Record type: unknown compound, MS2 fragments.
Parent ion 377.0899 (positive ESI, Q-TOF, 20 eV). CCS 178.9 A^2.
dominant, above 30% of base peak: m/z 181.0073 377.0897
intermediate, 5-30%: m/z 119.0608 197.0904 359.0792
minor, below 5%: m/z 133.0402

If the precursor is [M+H]+, then M = 377.0899 - 1.0073 = 376.0826 Da.
Of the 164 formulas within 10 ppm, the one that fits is C14H15F3N4O3S (+2.5 ppm, RDBE 8).
Reading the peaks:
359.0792 C14H14F3N4O2S+, loss of water (H2O)
197.0904 C7H12F3N2O+, loss of C7H4N2O2S
119.0608 C7H7N2+, loss of C7H9F3N2O3S
Substructures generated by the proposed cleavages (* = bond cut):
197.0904 *NC1CCCN(CC(F)(F)F)C1=O
119.0608 *c1c[nH]c2ncccc12
Verdict: N-[2-oxo-1-(2,2,2-trifluoroethyl)piperidin-3-yl]-1H-pyrrolo[2,3-b]pyridine-3-sulfonamide, formula C14H15F3N4O3S, SMILES O=C1C(NS(=O)(=O)c2c[nH]c3ncccc23)CCCN1CC(F)(F)F.
